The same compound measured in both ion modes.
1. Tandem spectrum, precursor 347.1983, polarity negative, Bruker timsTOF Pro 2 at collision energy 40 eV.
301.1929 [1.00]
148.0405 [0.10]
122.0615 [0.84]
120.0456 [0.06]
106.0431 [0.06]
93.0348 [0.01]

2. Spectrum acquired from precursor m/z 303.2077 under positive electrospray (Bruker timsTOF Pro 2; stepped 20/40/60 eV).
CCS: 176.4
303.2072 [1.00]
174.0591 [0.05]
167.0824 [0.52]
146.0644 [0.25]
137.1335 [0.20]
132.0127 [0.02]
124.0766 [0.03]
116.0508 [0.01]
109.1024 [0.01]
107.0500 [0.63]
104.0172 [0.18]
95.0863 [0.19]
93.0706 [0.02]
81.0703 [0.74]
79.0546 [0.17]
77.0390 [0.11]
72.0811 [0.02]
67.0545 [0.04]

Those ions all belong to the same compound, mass 302.2001 from 347.1983 as [M+HCOO]-, 302.2004 from 303.2077 as [M+H]+.
Formula: C18H26N2O2
Fragments: from the [M+HCOO]- precursor, 301.1929 C18H25N2O2-; 148.0405 C8H6NO2-; 122.0615 C7H8NO-; 120.0456 C7H6NO-; 106.0431 C7H6O-
Smiles: CC1(C)C2CCC1(C)C(NC(=O)NCc1cccc(O)c1)C2
